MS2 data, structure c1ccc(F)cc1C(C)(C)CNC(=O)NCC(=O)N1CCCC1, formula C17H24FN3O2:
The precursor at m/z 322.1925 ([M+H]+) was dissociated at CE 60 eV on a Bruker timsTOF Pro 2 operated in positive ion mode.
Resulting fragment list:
INTENSE: 72.0807 [C4H10N+] 84.0804 [C5H10N+] 109.0450 [C7H6F+]
MODERATE: 98.0600 [C5H8NO+] 101.0345 [C3H5N2O2+] 129.1020 [C6H13N2O+] 155.0821 [C7H11N2O2+]
FAINT: 70.0646 [C4H8N+] 83.0288 85.0400 [C3H5N2O+] 103.0540 [C8H7+] 112.0759 [C6H10NO+] 113.0352 [C4H5N2O2+]
Collision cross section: 173.5
